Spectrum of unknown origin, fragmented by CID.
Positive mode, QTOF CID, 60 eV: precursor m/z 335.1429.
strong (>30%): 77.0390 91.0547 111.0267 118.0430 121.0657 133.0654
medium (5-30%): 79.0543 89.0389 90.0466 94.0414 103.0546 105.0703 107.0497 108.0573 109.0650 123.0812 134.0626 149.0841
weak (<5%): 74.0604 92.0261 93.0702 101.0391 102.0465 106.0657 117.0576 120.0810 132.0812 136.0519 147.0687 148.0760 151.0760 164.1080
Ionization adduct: [M+H]+. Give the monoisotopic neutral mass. 334.1351. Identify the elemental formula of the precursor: C17H23N2O3S+. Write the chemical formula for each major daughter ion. 133.0654 C9H9O+, 111.0267 C6H7S+, 91.0547 C7H7+. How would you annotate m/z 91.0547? C7H7+. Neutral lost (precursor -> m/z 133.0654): C8H14N2O2S. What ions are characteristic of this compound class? 91.0547 = benzyl/tropylium, 77.0390 = phenyl. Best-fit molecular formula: C17H22N2O3S. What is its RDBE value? 8. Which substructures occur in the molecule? alcohol; methoxy; urea; benzene ring; thiophene. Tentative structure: COc1ccc(C(CO)N(C)C(=O)NCc2ccc(C)s2)cc1.
